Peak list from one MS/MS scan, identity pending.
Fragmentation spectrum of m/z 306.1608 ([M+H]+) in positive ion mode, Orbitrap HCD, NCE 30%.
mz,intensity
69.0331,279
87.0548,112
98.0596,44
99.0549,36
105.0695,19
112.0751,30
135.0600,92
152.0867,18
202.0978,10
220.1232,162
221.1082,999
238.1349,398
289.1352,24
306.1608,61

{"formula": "C16H20FN3O2", "smiles": "O=C(NCC(Cc1cccc(F)c1)N1CCNC1=O)C1CC1"}
